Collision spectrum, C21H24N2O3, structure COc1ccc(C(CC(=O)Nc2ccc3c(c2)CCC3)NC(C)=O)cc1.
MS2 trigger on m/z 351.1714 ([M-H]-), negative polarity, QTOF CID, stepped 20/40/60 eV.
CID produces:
Ion m/z      rel. int.    Ion
117.0338     2            C8H5O-
130.0662     17           C9H8N-
132.0822     100          C9H10N-
174.0928     13           C11H12NO-
276.1019     6            C18H14NO2-
292.1353     26           C19H18NO2-
309.1611     16           C19H21N2O2-
351.1720     58           C21H23N2O3-
CCS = 196.8
